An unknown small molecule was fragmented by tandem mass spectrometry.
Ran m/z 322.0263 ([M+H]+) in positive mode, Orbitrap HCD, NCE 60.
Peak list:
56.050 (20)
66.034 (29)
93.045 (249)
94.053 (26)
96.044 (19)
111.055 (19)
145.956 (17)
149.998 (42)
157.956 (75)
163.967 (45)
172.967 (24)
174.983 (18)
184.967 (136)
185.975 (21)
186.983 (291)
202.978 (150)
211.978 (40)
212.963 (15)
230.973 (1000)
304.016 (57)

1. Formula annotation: C13H9Cl2N5O
2. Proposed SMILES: O=C(NNc1ccccn1)c1cn2cc(Cl)cc(Cl)c2n1
